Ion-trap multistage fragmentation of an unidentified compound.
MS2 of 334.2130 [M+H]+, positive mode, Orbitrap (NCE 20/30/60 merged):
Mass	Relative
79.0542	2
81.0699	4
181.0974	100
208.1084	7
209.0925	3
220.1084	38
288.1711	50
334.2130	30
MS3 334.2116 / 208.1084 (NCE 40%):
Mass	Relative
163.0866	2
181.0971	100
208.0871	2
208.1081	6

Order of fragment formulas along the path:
C18H28N3O3+, minus C8H14O gives C10H14N3O2+
- Elemental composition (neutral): C18H27N3O3
- Identify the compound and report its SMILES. n1ccc(N2CCOCC2)cc1C(=O)N1CCC(C)(OCC)CC1
